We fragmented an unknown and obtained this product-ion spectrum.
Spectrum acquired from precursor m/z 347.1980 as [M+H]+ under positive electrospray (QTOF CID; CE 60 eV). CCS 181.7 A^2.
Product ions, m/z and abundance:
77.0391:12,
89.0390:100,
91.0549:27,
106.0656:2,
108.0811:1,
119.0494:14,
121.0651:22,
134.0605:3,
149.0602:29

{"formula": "C19H26N2O4", "smiles": "COCc1cccc(C(=O)N2CCC(C3CCC(C(N)=O)O3)CC2)c1"}
